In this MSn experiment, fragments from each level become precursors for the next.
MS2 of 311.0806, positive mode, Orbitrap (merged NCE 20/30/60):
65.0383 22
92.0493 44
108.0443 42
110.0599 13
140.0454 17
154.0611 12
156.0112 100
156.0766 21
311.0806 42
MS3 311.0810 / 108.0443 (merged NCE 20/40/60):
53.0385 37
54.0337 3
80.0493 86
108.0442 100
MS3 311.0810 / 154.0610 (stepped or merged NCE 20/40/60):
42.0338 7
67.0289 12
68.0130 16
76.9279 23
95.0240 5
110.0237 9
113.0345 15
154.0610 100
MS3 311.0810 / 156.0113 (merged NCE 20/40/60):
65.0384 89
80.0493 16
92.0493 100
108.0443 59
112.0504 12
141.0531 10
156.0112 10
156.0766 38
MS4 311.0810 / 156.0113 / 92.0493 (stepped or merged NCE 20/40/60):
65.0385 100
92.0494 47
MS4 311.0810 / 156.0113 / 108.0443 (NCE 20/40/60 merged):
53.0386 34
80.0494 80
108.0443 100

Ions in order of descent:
C12H15N4O4S+, minus C6H7NO2S gives C6H8N3O2+
C12H15N4O4S+, minus C6H9N3O2 gives C6H6NO2S+, minus O2S gives C6H6N+
C12H15N4O4S+, minus C6H9N3O2 gives C6H6NO2S+, minus OS gives C6H6NO+
1. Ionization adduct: [M+H]+
2. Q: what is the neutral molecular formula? C12H14N4O4S
3. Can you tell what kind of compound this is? Benzene and substituted derivatives / Benzenesulfonamides
4. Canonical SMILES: COc1ncnc(NS(=O)(=O)c2ccc(N)cc2)c1OC
5. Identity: Sulfadoxine
